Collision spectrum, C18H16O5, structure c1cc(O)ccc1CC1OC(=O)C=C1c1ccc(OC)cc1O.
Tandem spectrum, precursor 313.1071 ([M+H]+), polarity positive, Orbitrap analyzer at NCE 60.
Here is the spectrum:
107.0488, 100 | 210.0678, 27 | 223.0757, 22 | 235.0756, 15 | 119.0489, 15 | 147.0438, 13 | 151.0388, 13 | 95.0488, 12 | 251.0705, 12 | 207.0806, 11 | 236.0835, 11 | 91.0539, 10 | 115.0540, 10 | 234.0680, 9 | 145.0646, 8 | 253.0860, 8 | 252.0783, 8 | 105.0695, 7 | 181.0649, 7 | 206.0728, 7
